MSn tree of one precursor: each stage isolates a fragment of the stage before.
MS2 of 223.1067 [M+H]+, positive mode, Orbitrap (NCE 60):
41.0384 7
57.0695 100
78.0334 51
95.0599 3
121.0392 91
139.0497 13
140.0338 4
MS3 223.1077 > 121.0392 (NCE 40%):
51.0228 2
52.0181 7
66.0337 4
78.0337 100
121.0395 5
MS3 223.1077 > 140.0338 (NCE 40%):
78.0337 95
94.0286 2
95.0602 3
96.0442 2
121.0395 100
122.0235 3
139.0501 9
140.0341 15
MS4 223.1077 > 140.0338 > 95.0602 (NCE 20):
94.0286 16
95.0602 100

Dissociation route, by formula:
C11H15N2O3+ -(C5H10O2)-> C6H5N2O+
Q: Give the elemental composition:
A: C11H14N2O3
Q: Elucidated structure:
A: CC(C)(C)C(=O)Nc1ccncc1C(=O)O
